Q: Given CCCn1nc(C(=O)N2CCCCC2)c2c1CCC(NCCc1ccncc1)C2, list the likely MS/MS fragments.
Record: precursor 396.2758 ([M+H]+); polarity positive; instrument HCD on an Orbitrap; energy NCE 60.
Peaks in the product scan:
94.0650,54
147.0552,5
149.0709,4
176.0820,4
189.1023,20
191.1180,20
206.1290,3
207.1130,13
209.1286,7
218.1290,100
